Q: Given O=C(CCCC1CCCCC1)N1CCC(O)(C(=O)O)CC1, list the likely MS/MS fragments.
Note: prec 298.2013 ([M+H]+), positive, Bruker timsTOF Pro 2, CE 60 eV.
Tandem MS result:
m/z 77.0388, int 702; 79.0543, int 565; 80.0508, int 227; 81.0337, int 118; 81.0700, int 330; 82.0652, int 759; 83.0492, int 258; 83.0852, int 38; 91.0544, int 672; 93.0701, int 606; 98.0603, int 74; 99.0443, int 374; 100.0764, int 124; 105.0701, int 153; 107.0855, int 229; 108.0447, int 40; 109.1013, int 93; 110.0603, int 1000; 128.0717, int 95; 146.0812, int 148.
CCS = 179.5
